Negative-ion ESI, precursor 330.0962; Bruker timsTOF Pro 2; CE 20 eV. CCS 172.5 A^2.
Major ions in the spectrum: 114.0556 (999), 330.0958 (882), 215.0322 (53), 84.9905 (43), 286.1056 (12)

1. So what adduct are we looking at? [M-H]-
2. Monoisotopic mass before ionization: 331.1031
3. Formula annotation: C15H16F3NO4
4. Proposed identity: (2R)-1-{3-[2-(trifluoromethoxy)phenyl]propanoyl}pyrrolidine-2-carboxylic acid
5. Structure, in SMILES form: O=C(O)C1CCCN1C(=O)CCc1ccccc1OC(F)(F)F
